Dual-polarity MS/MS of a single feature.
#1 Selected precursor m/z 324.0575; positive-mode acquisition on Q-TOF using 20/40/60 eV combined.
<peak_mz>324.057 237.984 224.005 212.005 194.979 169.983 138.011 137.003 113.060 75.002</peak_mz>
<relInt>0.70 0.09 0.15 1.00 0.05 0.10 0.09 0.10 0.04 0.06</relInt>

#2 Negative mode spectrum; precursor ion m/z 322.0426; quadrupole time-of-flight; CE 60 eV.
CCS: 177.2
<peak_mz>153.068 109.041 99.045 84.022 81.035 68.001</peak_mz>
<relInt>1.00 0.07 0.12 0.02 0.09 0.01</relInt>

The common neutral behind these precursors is 323.0502 from 324.0575 as [M+H]+, 323.0499 from 322.0426 as [M-H]-.
1. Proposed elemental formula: C14H14ClN3O2S
2. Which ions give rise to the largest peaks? from the [M+H]+ precursor, 237.984 C9H5ClN3OS+; 224.005 C9H7ClN3S+; 212.005 C8H7ClN3S+; 194.979 C8H4ClN2S+; 113.060 C6H9O2+
3. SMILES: CC1CC(C(=O)Nc2nnc(-c3ccccc3Cl)s2)CO1
